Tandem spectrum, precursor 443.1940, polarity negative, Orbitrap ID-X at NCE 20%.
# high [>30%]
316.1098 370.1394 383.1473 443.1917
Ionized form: [M-H]-. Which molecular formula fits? C22H28N4O6. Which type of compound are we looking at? Anthraquinones. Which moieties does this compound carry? ketone, phenol, alcohol, secondary amine, aniline nitrogen, benzene ring. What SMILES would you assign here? O=C1c2c(O)ccc(O)c2C(=O)c2c(NCCNCCO)ccc(NCCNCCO)c21. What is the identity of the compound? mitoxantrone.
